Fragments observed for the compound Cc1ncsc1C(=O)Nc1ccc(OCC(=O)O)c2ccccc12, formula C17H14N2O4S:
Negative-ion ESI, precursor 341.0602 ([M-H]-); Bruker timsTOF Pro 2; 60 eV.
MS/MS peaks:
70.9962 50
98.0068 19 C4H4NS-
128.0504 100 C9H6N-
156.0456 17 C10H6NO-
184.0412 91 C11H6NO2-
211.0216 3
237.0253 6
238.0318 6 C14H8NOS-
281.0393 2 C15H9N2O2S-
Collision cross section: 180.7
